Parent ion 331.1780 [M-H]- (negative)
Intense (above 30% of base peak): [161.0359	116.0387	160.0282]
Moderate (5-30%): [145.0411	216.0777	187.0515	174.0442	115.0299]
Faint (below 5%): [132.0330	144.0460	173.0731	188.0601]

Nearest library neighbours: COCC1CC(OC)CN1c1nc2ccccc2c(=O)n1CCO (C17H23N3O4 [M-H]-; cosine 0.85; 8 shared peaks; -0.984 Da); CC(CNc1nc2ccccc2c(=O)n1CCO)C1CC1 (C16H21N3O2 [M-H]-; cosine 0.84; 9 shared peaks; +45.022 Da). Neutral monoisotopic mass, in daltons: 332.1848. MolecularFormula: C17H24N4O3. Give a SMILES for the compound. CCN(CC)C(=O)CN(C)c1nc2ccccc2c(=O)n1CCO. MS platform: Bruker timsTOF Pro 2. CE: 60 eV. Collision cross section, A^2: 174.6.
